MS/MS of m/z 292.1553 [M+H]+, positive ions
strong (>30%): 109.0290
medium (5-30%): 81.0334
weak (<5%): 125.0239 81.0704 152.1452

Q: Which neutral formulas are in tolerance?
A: C9H21N7O2S (+1.0 ppm), C17H17N5 (-1.3 ppm), C16H21NO4 (+3.3 ppm), C10H22N5O3P (+6.9 ppm), C13H25NO4S (-8.3 ppm); 18 CHNOPSFCl formulas within 10 ppm
Q: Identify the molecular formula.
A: C16H21NO4
Q: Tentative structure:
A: C1CCCCC12CCN(C(=O)c1ccoc1CC(=O)O)C2
Q: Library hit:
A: 2-(3-{2-azaspiro[4.5]decane-2-carbonyl}furan-2-yl)acetic acid
Q: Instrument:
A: Bruker timsTOF Pro 2
Q: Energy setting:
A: 60 eV
Q: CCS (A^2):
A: 168.3
